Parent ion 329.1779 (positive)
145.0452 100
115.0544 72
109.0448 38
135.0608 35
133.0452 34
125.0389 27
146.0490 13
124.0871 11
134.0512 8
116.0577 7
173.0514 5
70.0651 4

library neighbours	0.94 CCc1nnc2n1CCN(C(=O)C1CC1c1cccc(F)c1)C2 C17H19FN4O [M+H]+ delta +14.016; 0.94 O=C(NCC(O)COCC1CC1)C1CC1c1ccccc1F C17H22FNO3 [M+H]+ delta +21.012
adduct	[M+H]+
formula	C18H21FN4O
fragments	145.0452 C10H6F+, 115.0544 C9H7+, 109.0448 C7H6F+
smiles	CC(C)c1nnc2n1CCN(C(=O)C1CC1c1ccc(F)cc1)C2
instrument	Bruker timsTOF Pro 2
collision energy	60 eV
ccs	183.6
